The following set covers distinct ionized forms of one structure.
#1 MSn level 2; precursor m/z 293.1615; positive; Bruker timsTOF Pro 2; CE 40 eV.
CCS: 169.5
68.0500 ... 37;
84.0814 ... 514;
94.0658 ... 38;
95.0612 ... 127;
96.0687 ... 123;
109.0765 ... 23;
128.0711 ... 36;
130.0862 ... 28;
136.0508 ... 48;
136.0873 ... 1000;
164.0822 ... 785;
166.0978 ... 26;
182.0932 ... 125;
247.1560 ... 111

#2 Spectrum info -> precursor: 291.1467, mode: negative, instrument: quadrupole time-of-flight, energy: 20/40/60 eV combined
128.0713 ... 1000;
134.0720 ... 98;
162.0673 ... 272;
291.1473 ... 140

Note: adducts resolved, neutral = 292.1542 from 293.1615 as [M+H]+; 292.1540 from 291.1467 as [M-H]-.
Q: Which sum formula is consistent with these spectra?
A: C14H20N4O3
Q: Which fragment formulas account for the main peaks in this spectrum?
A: from the [M-H]- precursor, 162.0673 C8H8N3O-; 134.0720 C7H8N3-; 128.0713 C6H10NO2-
Q: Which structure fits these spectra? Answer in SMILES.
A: CC1CCC(C(=O)O)N1C(=O)Cc1nc(C2CC2)nn1C
